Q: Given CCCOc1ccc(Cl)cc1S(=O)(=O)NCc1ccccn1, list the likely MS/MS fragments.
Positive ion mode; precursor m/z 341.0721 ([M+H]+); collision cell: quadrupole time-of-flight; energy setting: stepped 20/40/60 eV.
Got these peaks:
Big peaks (> 30 %): [92.0496 [C6H6N+],109.0764 [C6H9N2+],341.0727 [C15H18ClN2O3S+]]
Mid-size peaks (5–30 %): [98.9999 [C5H4Cl+],107.0607 [C6H7N2+],130.9720 [C5H4ClS+],146.9673 [C5H4ClOS+],158.9672 [C6H4ClOS+],171.0230,174.9623 [C6H4ClO2S+]]
Collision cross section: 178.5
